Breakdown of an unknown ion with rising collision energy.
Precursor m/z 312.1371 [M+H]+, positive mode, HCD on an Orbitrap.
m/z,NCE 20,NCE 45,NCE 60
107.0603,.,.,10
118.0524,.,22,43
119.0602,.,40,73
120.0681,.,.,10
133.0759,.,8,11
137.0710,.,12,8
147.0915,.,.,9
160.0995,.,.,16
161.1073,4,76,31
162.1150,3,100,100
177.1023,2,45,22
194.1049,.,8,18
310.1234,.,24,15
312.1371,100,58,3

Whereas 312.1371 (C14H22N3O3S+) is the most intense fragment under gentle conditions, 162.1150 (C10H14N2+) prevails under harsh ones.
Q: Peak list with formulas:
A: 162.1150 C10H14N2+, 161.1073 C10H13N2+, 160.0995 C10H12N2+, 133.0759 C8H9N2+, 120.0681 C7H8N2+, 119.0602 C7H7N2+, 118.0524 C7H6N2+, 107.0603 C6H7N2+
Q: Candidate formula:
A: C14H21N3O3S
Q: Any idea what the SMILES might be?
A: Nc1cc(S(=O)(=O)N2CCOCC2)ccc1N1CCCC1
